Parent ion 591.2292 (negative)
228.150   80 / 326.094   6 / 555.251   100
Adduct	[M+Cl]-
Candidate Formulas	C31H33FN6O3 (0.0 ppm), C27H38F2N2O8 (+0.3 ppm), C28H42FO8P (-0.6 ppm), C36H38F2OS (-2.4 ppm); 197 CHNOPSFCl formulas within 5 ppm
Formula	C31H33FN6O3
Groups	alcohol; urea; benzene ring; pyrazole; aryl fluoride
Smiles	Cc1ccc(-n2nc(C(C)(C)C)cc2NC(=O)NCc2cc(F)ccc2Oc2ccc3c(cnn3CCO)c2)cc1
Name	Pexmetinib
Instrument	Orbitrap ID-X
Collision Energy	NCE 20
